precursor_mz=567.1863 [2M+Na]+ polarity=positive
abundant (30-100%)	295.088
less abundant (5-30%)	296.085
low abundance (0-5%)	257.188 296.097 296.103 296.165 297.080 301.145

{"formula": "C15H16N2OS", "fragments": "295.088 C15H16N2NaOS+", "instrument": "Bruker timsTOF Pro 2", "collision_energy": "stepped 20/40/60 eV", "ccs": "243.6"}
